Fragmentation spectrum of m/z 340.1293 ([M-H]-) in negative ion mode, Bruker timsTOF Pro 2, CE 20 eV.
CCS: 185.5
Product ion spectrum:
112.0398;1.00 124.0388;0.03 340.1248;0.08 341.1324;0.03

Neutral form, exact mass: 341.1376. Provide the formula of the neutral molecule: C18H19N3O4. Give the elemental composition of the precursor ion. C18H18N3O4-. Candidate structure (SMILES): c12ccccc1cc(C(=O)N1CC(N3CC(C(=O)NC)CC3=O)C1)o2.
